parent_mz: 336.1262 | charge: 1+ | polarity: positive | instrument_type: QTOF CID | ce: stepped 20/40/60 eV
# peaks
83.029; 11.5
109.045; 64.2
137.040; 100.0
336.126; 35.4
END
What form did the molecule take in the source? [M+H]+
Monoisotopic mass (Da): 335.1182
Top-ranked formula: C18H14FN5O
Q: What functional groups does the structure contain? amide, nitrile, benzene ring, aryl fluoride
Which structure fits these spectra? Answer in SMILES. Cc1nc(NC(=O)c2ccc(C)c(F)c2)n(-c2ccc(C#N)cc2)n1
